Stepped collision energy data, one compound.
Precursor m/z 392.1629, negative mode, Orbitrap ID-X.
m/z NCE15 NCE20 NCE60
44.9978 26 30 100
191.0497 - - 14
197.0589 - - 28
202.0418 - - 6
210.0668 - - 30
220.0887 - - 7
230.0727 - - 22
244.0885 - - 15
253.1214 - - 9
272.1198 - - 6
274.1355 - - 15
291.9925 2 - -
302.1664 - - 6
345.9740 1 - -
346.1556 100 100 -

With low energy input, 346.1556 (C18H21FN3O3-) is the prominent product ion; with high energy input, 44.9978 (CHO2-) is.
Q: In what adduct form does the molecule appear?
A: [M+HCOO]-
Q: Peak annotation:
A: 346.1556 C18H21FN3O3-, 274.1355 C18H16N3-, 210.0668 C12H8N3O-, 44.9978 CHO2-
Q: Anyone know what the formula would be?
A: C18H22FN3O3
Q: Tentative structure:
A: CCn1cc(C(=O)O)c(=O)c2c(N)c(F)c(NC3CCCCC3)cc21
